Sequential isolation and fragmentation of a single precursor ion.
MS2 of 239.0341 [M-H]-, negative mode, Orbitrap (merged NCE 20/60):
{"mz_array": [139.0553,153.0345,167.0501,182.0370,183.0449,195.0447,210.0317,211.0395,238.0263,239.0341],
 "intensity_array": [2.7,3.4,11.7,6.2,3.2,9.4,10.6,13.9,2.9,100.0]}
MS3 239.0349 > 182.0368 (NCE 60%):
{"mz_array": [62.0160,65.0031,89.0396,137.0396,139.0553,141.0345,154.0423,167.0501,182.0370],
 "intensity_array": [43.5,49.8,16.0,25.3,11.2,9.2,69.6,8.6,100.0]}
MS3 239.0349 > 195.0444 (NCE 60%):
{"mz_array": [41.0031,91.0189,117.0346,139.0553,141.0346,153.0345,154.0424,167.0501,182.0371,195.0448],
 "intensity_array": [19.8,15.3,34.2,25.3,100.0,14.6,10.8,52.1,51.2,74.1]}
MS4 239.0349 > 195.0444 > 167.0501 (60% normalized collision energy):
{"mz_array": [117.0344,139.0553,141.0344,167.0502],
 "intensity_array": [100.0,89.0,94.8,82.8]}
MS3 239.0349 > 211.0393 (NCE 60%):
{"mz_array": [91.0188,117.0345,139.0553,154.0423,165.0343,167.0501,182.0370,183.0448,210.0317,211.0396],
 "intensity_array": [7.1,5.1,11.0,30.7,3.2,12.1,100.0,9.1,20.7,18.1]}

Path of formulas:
C14H7O4- -(C2HO2)-> C12H6O2-
C14H7O4- -(CO2)-> C13H7O2- -(CO)-> C12H7O-
C14H7O4- -(CO)-> C13H7O3-
- So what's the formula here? C14H8O4
- Assign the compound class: Benzenoids > Anthracenes > Anthraquinones
- Which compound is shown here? 2,6-Dihydroxyanthraquinone
- Which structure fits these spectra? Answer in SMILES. O=C1c2ccc(O)cc2C(=O)c2ccc(O)cc21
